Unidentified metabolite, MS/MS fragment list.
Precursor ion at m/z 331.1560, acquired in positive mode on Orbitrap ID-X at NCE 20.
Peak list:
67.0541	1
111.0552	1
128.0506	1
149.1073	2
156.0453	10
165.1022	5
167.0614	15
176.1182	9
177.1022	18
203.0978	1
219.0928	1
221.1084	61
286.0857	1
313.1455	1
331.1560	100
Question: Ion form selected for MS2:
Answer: [M+H]+
Question: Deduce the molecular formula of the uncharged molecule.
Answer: C17H19FN4O2
Question: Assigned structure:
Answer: c1cc(OCC2CCN(C(=O)c3cc(C)c(F)cn3)C2)nnc1C
